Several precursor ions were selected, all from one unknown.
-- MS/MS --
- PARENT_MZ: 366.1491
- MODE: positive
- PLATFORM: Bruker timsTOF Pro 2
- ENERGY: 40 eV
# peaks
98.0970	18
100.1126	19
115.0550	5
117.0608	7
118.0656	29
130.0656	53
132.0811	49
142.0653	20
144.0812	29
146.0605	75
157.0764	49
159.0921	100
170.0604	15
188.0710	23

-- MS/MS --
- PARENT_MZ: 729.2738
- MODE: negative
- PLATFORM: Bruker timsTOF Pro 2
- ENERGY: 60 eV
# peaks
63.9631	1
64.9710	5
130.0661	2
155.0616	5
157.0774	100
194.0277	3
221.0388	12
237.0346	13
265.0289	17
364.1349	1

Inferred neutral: 365.1418 from 366.1491 as [M+H]+; 365.1405 from 729.2738 as [2M-H]-
{"formula": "C17H23N3O4S", "fragments": "from the [M+H]+ precursor, 159.0921 C10H11N2+, 157.0764 C10H9N2+, 132.0811 C9H10N+, 130.0656 C9H8N+, 118.0656 C8H8N+", "smiles": "CC1CCN(S(=O)(=O)NC(Cc2c[nH]c3ccccc23)C(=O)O)CC1"}
